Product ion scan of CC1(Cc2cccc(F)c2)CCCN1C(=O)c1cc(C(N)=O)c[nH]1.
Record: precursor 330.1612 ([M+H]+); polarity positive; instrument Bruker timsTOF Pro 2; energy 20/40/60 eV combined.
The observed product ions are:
mass|Abund %|Annotation
81.070|12|C6H9+
83.030|4|
84.081|7|C5H10N+
94.029|18|C5H4NO+
103.054|8|C8H7+
109.045|71|C7H6F+
111.055|4|C5H7N2O+
115.055|6|C9H7+
120.008|16|C6H2NO2+
123.061|19|C8H8F+
133.045|4|C9H6F+
135.061|32|C9H8F+
137.035|73|C6H5N2O2+
149.076|3|C10H10F+
154.062|3|C6H8N3O2+
166.061|3|C7H8N3O2+
177.108|13|C12H14F+
194.135|100|C12H17FN+
220.112|5|
330.162|69|C18H21FN3O2+
CCS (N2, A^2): 177.8
